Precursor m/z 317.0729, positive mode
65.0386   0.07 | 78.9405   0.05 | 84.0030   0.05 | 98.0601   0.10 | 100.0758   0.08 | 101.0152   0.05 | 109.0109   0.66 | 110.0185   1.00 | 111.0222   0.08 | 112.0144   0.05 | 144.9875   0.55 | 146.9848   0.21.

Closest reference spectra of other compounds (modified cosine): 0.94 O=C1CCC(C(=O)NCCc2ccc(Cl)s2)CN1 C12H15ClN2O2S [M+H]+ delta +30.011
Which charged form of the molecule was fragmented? [M+H]+
Which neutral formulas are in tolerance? C13H17ClN2O3S (+2.5 ppm), C8H17FN4O4S2 (-6.0 ppm), C13H17ClF4S (-6.1 ppm), C13H20Cl2F2S (+8.0 ppm); 77 CHNOPSFCl formulas within 10 ppm
Based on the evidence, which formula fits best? C13H17ClN2O3S
What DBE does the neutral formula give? 6
2D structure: CC(C(=O)N1CCC(O)(C(N)=O)CC1)c1ccc(Cl)s1
MS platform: Bruker timsTOF Pro 2
Collision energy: 60 eV
CCS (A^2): 169.1
